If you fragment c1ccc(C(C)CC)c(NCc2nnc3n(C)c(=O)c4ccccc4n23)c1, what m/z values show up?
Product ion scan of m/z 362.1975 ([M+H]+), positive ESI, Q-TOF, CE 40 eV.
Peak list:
213.078; 999 (C11H9N4O+) | 201.078; 736 (C10H9N4O+) | 162.129; 505 (C11H16N+) | 144.045; 471 | 147.105; 219 (C10H13N+) | 185.072; 205 | 132.082; 201 (C9H10N+) | 120.082; 85 (C8H10N+) | 116.050; 75 (C8H6N+) | 130.030; 68 | 158.061; 41 | 130.067; 33 (C9H8N+) | 155.061; 31 | 167.062; 27 | 82.029; 26 | 157.076; 25
CCS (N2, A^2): 191.8
